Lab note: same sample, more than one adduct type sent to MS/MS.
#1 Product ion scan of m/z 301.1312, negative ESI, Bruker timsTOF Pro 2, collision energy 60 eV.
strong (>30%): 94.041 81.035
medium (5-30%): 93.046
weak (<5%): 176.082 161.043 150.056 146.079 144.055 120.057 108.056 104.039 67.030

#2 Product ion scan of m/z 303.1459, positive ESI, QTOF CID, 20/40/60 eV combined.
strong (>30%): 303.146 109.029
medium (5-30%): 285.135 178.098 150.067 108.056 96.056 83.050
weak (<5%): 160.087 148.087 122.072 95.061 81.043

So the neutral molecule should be 302.1385 from 301.1312 as [M-H]-, 302.1386 from 303.1459 as [M+H]+.
Neutral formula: C15H18N4O3
Fragment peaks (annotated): from the [M+H]+ precursor, 285.135 C15H17N4O2+, 178.098 C9H12N3O+, 109.029 C6H5O2+, 108.056 C5H6N3+, 96.056 C4H6N3+
Structure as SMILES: Cc1cocc1C(=O)NC1CCOCC1Nc1ccncn1
Proper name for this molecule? 4-methyl-N-[(3S,4S)-3-[(pyrimidin-4-yl)amino]oxan-4-yl]furan-3-carboxamide
